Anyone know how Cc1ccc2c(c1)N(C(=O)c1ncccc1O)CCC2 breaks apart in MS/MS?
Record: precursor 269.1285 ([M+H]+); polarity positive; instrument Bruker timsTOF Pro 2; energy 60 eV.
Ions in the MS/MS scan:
Big peaks (> 30 %) at m/z 94.030 [C5H4NO+]	120.081 [C8H10N+].
Mid-size peaks (5–30 %) at m/z 77.039 [C6H5+]	91.055 [C7H7+]	93.071 [C7H9+]	131.073 [C9H9N+]	132.082 [C9H10N+]	146.097 [C10H12N+].
Small peaks (≤ 5 %) at m/z 112.040	117.058 [C8H7N+]	130.066 [C9H8N+]	133.089 [C9H11N+].
